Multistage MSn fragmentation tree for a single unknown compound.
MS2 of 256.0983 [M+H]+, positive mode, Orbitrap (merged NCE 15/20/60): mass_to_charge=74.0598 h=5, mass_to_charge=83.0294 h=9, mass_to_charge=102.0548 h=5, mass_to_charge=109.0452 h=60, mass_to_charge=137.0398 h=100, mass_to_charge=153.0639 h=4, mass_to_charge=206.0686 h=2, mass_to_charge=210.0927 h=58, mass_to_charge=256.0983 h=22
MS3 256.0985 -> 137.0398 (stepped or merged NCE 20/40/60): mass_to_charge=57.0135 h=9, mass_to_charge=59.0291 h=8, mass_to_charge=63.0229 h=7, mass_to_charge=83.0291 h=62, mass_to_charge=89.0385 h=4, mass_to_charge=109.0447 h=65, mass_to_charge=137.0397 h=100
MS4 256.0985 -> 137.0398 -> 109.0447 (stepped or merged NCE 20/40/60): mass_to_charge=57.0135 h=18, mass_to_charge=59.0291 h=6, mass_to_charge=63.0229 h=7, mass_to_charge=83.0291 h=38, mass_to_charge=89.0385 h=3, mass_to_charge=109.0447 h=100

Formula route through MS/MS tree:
C12H15FNO4+ -(C4H9NO3)-> C8H6FO+ -(CO)-> C7H6F+
Identify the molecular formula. C12H14FNO4. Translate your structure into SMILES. C(C)(O)(CNC(=O)c1cc(C)ccc1F)C(=O)O.
